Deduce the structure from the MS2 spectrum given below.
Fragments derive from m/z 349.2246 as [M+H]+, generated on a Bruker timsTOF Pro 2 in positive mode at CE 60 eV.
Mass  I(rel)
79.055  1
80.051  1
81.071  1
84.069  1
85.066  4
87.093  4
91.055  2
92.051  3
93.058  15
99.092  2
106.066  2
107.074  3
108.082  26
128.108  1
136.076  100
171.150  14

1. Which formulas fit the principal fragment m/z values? 171.150 C9H19N2O+, 136.076 C8H10NO+, 108.082 C7H10N+, 93.058 C6H7N+, 87.093 C4H11N2+, 85.066 C5H9O+
2. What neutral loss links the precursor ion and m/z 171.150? C9H10N2O2
3. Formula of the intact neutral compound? C18H28N4O3
4. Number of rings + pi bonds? 7
5. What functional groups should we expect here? tertiary amine; urea; pyridine; piperazine
6. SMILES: Cc1cc(C)c(CNC(=O)N2CCN(CC3CCCO3)CC2)c(=O)[nH]1
7. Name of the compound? N-[(4,6-dimethyl-2-oxo-1,2-dihydropyridin-3-yl)methyl]-4-[(oxolan-2-yl)methyl]piperazine-1-carboxamide
